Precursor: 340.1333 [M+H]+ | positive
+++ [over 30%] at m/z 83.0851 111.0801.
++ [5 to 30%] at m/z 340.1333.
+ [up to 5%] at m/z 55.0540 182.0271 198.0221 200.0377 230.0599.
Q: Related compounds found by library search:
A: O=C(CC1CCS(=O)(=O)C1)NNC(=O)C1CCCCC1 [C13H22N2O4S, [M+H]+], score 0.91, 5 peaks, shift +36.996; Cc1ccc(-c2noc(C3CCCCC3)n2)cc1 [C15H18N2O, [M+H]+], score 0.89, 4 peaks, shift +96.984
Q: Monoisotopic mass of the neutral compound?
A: 339.1253
Q: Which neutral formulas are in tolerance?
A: C15H21N3O4S (+2.2 ppm), C13H23F2N3OS2 (+2.8 ppm), C11H20F2N5O3P (-3.4 ppm), C16H14FN7O (+4.8 ppm); 29 CHNOPSFCl formulas within 5 ppm
Q: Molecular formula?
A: C15H21N3O4S
Q: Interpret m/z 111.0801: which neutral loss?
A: C8H11N3O3S
Q: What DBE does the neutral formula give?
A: 7
Q: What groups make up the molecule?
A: amide; sulfonamide; benzene ring
Q: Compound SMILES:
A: CC(=O)Nc1ccc(S(=O)(=O)NNC(=O)C2CCCCC2)cc1
Q: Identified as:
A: N-(4-{[2-(cyclohexylcarbonyl)hydrazino]sulfonyl}phenyl)acetamide
Q: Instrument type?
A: Orbitrap ID-X
Q: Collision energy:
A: NCE 15%
